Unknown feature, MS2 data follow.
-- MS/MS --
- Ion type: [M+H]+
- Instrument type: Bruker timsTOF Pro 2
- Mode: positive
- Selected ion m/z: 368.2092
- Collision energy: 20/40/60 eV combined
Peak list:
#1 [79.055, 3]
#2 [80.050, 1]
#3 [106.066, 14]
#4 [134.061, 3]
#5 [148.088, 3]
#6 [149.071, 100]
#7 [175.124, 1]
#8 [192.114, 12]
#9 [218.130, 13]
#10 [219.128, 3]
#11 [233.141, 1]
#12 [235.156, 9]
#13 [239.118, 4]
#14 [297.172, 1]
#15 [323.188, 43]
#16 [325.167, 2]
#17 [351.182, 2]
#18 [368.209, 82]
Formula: C20H25N5O2
Smiles: Cn1nc(C(=O)N2CCN(C(C(N)=O)c3ccccc3)CC2)cc1C1CC1
Name: 2-[4-(5-cyclopropyl-1-methyl-1H-pyrazole-3-carbonyl)piperazin-1-yl]-2-phenylacetamide
